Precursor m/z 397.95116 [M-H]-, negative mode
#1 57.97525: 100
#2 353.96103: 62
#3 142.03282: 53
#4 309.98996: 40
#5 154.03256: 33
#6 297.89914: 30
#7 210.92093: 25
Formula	C15H14BrNO3S2
Fragments	353.96103 C14H13BrNOS2-, 309.98996 C13H13BrNOS-, 154.03256 C7H8NOS-, 142.03282 C6H8NOS-, 57.97525 CNS-
Neutral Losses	CO2 (carbon dioxide) to 353.96103
Smiles	CC(C)C(C(=O)O)N1C(=O)C(=Cc2ccc(Br)cc2)SC1=S
Name	BH3I-1
Instrument	Orbitrap ID-X
Collision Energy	NCE 15
